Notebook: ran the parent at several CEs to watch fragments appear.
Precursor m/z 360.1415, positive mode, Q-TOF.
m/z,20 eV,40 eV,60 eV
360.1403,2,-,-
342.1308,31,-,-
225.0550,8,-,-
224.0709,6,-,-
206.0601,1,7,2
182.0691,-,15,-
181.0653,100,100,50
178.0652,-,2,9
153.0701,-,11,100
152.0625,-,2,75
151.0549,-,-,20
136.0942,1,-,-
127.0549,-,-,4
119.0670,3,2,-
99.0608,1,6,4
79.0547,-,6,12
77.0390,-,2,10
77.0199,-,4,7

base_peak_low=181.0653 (C13H9O+); base_peak_high=153.0701 (C12H9+)
ADDUCT	[M+H]+
FRAGMENTS	342.1308 C20H18F2NO2+, 181.0653 C13H9O+, 153.0701 C12H9+, 152.0625 C12H8+, 79.0547 C6H7+, 77.0390 C6H5+
FORMULA	C20H19F2NO3
NAME	2'-{[(2,2-difluoro-3,3-dimethylcyclopropyl)methyl]carbamoyl}-[1,1'-biphenyl]-2-carboxylic acid
SMILES	C(=O)(NCC1C(C)(C)C1(F)F)c1ccccc1-c1ccccc1C(=O)O
